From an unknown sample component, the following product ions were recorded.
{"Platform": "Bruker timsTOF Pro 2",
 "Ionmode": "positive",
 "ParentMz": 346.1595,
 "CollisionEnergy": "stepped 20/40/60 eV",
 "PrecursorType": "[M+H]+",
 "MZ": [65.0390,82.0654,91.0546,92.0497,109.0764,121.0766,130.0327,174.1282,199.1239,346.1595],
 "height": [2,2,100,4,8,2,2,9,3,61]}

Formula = C18H23N3O2S
Groups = secondary amine; sulfonamide; benzene ring; pyridine; piperidine
Name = 1-phenylmethanesulfonyl-N-[(pyridin-2-yl)methyl]piperidin-4-amine
Smiles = O=S(=O)(Cc1ccccc1)N1CCC(NCc2ccccn2)CC1
